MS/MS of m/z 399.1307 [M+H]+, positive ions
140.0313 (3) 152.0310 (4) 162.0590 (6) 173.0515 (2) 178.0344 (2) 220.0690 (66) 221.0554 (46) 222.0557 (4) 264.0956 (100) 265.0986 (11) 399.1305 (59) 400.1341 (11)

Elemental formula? C17H20F2N4O3S. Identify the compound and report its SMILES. Cc1cc(C(=O)NCCN2CCS(=O)(=O)CC2)nn1-c1c(F)cccc1F. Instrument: Bruker timsTOF Pro 2. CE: stepped 20/40/60 eV. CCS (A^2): 197.4.
